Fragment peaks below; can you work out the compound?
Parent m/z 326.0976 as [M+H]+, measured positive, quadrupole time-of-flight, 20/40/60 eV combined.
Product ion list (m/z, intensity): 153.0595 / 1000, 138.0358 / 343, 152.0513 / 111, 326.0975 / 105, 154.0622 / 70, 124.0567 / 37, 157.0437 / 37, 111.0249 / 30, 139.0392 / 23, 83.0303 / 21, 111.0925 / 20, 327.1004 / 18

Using [M+H]+, the arithmetic 326.0976 - 1.0073 gives 325.0903 Da for M.
Taking C14H16FN3O3S from the 66 candidates at 10 ppm (+2.1 ppm error, RDBE 8).
Which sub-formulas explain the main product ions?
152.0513 C8H7FNO+, loss of C6H10N2O2S
138.0358 C7H5FNO+, loss of C7H12N2O2S
124.0567 C7H7FN+, loss of C7H10N2O3S
Substructure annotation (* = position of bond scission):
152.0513 *N1CCOc2cc(F)ccc21
Here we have 7-fluoro-4-{[1-(propan-2-yl)-1H-imidazol-4-yl]sulfonyl}-3,4-dihydro-2H-1,4-benzoxazine, C14H16FN3O3S, whose SMILES is CC(C)n1cnc(S(=O)(=O)N2CCOc3cc(F)ccc32)c1.
